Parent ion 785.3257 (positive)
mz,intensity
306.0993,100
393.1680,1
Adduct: [2M+H]+
Neutral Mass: 392.1597
Formula: C20H20N6O3
Precursor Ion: C40H41N12O6+
Smiles: n1cc(C(=O)Nc2ccc(C)c(C(=O)N3CCOCC3)c2)ccc1-n1cncn1
Name: N-[4-methyl-3-(morpholine-4-carbonyl)phenyl]-6-(1H-1,2,4-triazol-1-yl)pyridine-3-carboxamide
Instrument: Bruker timsTOF Pro 2
Collision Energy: 60 eV
Ccs: 272.0
